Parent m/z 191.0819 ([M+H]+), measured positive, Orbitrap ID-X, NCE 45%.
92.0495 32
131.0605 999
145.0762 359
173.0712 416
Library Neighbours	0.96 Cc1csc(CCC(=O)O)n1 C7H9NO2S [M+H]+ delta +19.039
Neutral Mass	190.0742
Formula	C10H10N2O2
Fragments	173.0712 C10H9N2O+; 145.0762 C9H9N2+; 131.0605 C8H7N2+
Neutral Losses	H2O (water) to 173.0712, CH2O2 (formic acid (or H2O + CO)) to 145.0762, C2H4O2 (acetic acid) to 131.0605
Smiles	O=C(O)CCc1nc2ccccc2[nH]1
Name	Procodazole
